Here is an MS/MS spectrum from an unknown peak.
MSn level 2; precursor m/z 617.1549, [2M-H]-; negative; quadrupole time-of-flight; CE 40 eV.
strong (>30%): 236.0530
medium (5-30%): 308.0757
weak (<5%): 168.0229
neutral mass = 309.0813
formula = C15H13F2NO4
name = 3-{N-[(3,4-difluorophenyl)methyl]-1-(furan-3-yl)formamido}propanoic acid
smiles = O=C(O)CCN(Cc1ccc(F)c(F)c1)C(=O)c1ccoc1
